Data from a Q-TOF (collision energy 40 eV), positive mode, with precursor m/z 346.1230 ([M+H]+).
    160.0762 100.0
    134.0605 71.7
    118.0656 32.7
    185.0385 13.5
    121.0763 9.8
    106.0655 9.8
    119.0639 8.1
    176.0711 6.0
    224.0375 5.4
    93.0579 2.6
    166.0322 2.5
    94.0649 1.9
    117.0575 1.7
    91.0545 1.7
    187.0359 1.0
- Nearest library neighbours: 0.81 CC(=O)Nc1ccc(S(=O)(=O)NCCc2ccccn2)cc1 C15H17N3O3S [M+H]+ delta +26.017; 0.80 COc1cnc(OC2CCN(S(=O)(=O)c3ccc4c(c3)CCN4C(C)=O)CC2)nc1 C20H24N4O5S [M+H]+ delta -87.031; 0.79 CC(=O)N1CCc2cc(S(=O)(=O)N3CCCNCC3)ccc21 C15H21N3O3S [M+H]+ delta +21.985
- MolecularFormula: C17H19N3O3S
- Parent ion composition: C17H20N3O3S+
- Which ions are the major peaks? 160.0762 C10H10NO+; 134.0605 C8H8NO+; 118.0656 C8H8N+
- Can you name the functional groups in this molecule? amide; sulfonamide; benzene ring; pyridine
- SMILES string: CC(=O)N1CCc2cc(S(=O)(=O)NCCc3ccccn3)ccc21
